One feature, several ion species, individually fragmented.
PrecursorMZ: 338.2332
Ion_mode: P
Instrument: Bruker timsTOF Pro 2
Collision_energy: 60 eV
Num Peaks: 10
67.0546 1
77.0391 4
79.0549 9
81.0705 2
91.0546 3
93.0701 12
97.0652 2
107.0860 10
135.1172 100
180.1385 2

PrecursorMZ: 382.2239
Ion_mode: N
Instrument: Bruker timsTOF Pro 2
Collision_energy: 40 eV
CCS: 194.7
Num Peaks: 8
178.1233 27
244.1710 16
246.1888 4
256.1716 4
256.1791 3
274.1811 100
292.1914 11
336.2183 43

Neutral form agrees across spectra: 337.2259 from 338.2332 as [M+H]+, 337.2257 from 382.2239 as [M+HCOO]-.
Formula	C19H31NO4
Fragments	from the [M+HCOO]- precursor, 336.2183 C19H30NO4-, 292.1914 C17H26NO3-, 274.1811 C17H24NO2-, 244.1710 C16H22NO-, 178.1233 C11H16NO-
Smiles	O=C(NCC1(OCCO)CCOCC1)C12CC3CC(CC(C3)C1)C2
